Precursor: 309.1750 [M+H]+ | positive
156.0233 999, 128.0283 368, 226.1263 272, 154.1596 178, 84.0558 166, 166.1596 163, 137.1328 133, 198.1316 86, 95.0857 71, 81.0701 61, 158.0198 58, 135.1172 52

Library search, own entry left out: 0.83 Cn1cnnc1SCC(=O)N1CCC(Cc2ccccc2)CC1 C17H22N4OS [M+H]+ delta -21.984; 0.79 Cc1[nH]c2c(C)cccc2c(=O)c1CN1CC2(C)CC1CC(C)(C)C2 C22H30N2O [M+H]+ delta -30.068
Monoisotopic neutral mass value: 308.1671
Formula: C15H24N4OS
Please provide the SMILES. Cn1cnnc1SCC(=O)N1CC2(C)CC1CC(C)(C)C2
Instrument: Bruker timsTOF Pro 2
Energy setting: 40 eV
Collision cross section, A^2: 173.2
